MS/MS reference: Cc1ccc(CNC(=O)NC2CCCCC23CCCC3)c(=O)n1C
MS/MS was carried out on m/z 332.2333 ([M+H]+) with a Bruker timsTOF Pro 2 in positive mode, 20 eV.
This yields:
30-100%: 136.077 [C8H10NO+], 153.103 [C8H13N2O+]
5-30%: 154.160 [C10H20N+], 179.082 [C9H11N2O2+], 332.234 [C19H30N3O2+]
